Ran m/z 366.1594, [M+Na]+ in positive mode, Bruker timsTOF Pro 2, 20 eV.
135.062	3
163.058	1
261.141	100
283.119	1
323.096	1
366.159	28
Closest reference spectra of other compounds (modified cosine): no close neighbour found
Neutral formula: C19H22FN3O2
Q: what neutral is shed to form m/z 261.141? C4H4NNaO
Putative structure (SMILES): Cc1cc(CN2CCN(C(=O)C3(c4ccc(F)cc4)CC3)CC2)no1
